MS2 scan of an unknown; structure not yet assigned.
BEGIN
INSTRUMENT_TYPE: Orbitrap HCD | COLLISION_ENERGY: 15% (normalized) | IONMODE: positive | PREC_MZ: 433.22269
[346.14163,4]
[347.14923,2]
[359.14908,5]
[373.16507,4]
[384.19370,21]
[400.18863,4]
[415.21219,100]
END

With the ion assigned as [M+H]+, the free molecule has mass 433.22269 - 1.0073 = 432.2154.
Searched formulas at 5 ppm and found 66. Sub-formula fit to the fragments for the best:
C24H32O7 +1.4 ppm, 100%
C22H34F2O4S +1.9 ppm, 100%
C18H39ClFN2O2PS +2.7 ppm, 100%
C16H36N2O9S +2.9 ppm, 100%
Result: C24H32O7 (+1.4 ppm, RDBE 9). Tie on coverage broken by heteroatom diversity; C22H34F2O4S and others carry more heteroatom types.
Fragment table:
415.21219 C24H31O6+, loss of water (H2O)
384.19370 C23H28O5+, loss of CH5O2
373.16507 C21H25O6+, loss of C3H8O
359.14908 C20H23O6+, loss of C4H10O
346.14163 C19H22O6+, loss of C5H11O
Record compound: Schisandrin [C24H32O7] COc1cc2c(c(OC)c1OC)-c1c(cc(OC)c(OC)c1OC)CC(C)(O)C(C)C2
Biosynthetic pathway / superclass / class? Shikimates and Phenylpropanoids; Lignans; Dibenzocyclooctadienes lignans
